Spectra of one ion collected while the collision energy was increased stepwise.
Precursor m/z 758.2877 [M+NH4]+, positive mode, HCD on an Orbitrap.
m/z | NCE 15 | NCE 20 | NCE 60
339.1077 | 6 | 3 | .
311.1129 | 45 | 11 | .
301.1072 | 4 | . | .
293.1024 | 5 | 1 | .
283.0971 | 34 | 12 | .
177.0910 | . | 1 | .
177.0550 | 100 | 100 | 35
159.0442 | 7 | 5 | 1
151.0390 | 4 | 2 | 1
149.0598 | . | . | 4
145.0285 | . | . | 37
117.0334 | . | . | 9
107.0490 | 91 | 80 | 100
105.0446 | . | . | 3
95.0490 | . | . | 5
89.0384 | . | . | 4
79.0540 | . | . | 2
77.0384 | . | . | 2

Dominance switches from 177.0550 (C10H9O3+) to 107.0490 (C7H7O+) across the collision energy range.
Annotate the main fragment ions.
311.1129 C15H19O7+; 177.0550 C10H9O3+; 145.0285 C9H5O2+; 107.0490 C7H7O+
Which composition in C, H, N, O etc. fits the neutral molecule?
C34H44O18
Best-matching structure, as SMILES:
COc1cc(C=CC(=O)OC(C)(C)C(OC2OC(CO)C(O)C(O)C2O)C(=O)OCc2ccc(OC3OC(CO)C(O)C(O)C3O)cc2)ccc1O
